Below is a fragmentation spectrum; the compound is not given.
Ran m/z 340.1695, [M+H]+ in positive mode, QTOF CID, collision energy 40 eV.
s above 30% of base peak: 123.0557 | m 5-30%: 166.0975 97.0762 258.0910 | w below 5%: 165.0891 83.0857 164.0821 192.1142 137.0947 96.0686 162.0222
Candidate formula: C16H25N3O3S. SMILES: Cc1cc(C(=O)N(C2CCCCC2)C2CCS(=O)(=O)C2)n(C)n1.
